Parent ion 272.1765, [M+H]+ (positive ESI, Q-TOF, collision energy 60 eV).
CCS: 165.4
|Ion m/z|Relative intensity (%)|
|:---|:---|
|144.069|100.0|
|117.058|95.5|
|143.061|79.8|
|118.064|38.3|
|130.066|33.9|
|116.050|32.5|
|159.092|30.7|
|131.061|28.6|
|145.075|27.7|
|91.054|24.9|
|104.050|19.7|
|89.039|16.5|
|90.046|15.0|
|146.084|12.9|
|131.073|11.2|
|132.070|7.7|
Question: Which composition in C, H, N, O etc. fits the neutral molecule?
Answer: C16H21N3O
Question: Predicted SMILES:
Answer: CN(CC(=O)N1CCCCC1)c1cccc2cc[nH]c12
Question: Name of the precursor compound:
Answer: 2-[(1H-indol-7-yl)(methyl)amino]-1-(piperidin-1-yl)ethan-1-one
